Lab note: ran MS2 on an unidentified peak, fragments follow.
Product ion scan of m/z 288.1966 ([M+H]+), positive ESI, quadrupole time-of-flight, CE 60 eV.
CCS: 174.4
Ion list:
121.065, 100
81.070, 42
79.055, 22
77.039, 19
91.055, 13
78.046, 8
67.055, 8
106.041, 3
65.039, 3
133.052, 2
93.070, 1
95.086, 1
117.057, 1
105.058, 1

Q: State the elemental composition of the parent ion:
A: C18H26NO2+
Q: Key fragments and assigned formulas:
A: 121.065 C8H9O+, 81.070 C6H9+, 79.055 C6H7+
Q: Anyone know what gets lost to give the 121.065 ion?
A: C10H17NO
Q: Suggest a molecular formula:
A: C18H25NO2
Q: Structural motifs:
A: amide; methoxy; benzene ring
Q: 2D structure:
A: COc1ccc(CC(=O)NC(C)C2CC3CCC2C3)cc1
